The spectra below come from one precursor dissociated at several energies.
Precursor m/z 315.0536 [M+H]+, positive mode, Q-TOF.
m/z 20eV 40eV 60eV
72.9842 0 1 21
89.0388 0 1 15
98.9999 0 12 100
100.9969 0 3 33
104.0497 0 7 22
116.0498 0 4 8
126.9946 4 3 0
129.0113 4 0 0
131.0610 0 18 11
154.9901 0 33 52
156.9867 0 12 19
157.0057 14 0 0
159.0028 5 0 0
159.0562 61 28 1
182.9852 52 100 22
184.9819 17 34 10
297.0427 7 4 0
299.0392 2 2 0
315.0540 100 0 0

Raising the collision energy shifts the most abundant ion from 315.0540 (C16H12ClN2O3+) to 98.9999 (C5H4Cl+).
- Assign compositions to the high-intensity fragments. 182.9852 C8H4ClO3+; 159.0562 C9H7N2O+; 157.0057 C7H6ClO2+; 154.9901 C7H4ClO2+; 131.0610 C8H7N2+; 104.0497 C7H6N+; 98.9999 C5H4Cl+; 89.0388 C7H5+
- Which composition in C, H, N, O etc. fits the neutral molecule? C16H11ClN2O3
- What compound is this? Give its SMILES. Cc1cccc(NC(=O)c2cc(Cl)c3c(c2)OCO3)c1C#N
